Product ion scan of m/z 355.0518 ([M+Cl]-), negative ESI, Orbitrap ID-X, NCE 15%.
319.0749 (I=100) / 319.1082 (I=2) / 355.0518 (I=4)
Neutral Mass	320.0831
Candidate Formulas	C10H17ClN6O2S (+0.6 ppm), C18H13ClN4 (-1.5 ppm), C15H16N2O4S (-2.1 ppm), C7H15ClF2N6O4 (+3.9 ppm); 39 CHNOPSFCl formulas within 5 ppm
Formula	C15H16N2O4S
Smiles	c1c(OC)ccc2nccc(C(=O)NC3CCS(=O)(=O)C3)c12
